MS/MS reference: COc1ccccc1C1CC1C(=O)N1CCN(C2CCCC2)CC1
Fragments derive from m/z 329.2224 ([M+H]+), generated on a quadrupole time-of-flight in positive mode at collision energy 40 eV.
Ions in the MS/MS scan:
strong (>30%): 147.081 160.052 175.076
medium (5-30%): 87.092 91.054 132.057 155.155 157.065
CCS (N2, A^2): 180.2
